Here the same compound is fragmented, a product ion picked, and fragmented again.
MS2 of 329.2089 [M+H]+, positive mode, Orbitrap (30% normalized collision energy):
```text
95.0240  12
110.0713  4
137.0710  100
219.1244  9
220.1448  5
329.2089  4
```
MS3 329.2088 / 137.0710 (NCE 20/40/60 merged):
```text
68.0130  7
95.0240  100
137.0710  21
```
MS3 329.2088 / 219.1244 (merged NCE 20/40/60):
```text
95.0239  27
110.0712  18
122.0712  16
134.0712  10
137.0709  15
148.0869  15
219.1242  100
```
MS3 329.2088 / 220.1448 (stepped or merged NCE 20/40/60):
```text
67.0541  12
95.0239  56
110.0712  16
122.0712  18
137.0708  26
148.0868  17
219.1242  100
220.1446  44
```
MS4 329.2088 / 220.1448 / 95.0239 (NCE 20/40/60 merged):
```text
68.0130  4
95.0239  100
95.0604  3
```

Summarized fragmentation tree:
C17H25N6O+, minus C10H16N4 gives C7H9N2O+
C17H25N6O+, minus C6H10N2 gives C11H15N4O+
C17H25N6O+, minus C5H7N3 gives C12H18N3O+, minus C8H15N gives C4H3N2O+
Q: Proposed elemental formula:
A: C17H24N6O
Q: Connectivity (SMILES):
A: CC(C)n1cc(C(=O)N2CCC(N(C)c3cccnn3)CC2)cn1
